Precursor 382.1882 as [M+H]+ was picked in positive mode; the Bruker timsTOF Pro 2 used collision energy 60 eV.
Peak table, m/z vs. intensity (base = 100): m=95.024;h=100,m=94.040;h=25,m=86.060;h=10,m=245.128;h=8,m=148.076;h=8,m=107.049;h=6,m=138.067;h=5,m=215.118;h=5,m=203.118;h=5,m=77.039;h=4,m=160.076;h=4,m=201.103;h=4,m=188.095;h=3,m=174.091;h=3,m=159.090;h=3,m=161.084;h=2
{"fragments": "95.024 C4H3N2O+; 94.040 C4H4N3+; 86.060 C4H8NO+", "diagnostic_ions": "77.039 = phenyl", "formula": "C20H23N5O3", "rdbe": "12", "groups": "amide; methoxy; benzene ring; morpholine; pyrazole", "smiles": "COc1cccc(-n2nc(C)c(C3COCCN3C(=O)c3cc[nH]n3)c2C)c1"}
